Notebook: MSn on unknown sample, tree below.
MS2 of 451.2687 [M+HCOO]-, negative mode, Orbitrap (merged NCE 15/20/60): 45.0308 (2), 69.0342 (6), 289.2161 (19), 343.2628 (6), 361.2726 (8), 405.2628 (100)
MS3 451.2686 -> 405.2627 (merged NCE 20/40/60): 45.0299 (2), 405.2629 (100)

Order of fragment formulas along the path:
C25H39O7- -(CH2O2)-> C24H37O5-
{"formula": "C24H38O5", "np_class": "Terpenoids / Steroids / Cholane steroids", "smiles": "C1(O)CC2CC(=O)CCC2(C)C2CC(O)C3(C)C(C(C)CCC(=O)O)CCC3C12", "name": "7 alpha,12alpha-Dihydroxy-3-ketocholanic acid"}
